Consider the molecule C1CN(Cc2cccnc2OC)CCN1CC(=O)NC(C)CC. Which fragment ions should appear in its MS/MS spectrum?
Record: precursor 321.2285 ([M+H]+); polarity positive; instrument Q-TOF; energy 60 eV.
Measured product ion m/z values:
big peaks:
92.0497 [C6H6N+]
mid-size peaks:
65.0391 [C5H5+], 94.0653 [C6H8N+], 97.0762 [C5H9N2+], 122.0605 [C7H8NO+]
small peaks:
78.0341 [C5H4N+]
